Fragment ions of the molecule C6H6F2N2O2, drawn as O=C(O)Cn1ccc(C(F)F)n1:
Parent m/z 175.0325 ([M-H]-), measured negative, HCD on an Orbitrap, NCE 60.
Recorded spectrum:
(64.019,1.00) <C4H2N->
(111.036,0.73) <C5H4FN2->
(91.030,0.69) <C5H3N2->
(50.003,0.61) <C3N->
(44.998,0.61) <CHO2->
(65.014,0.30) <C3HN2->
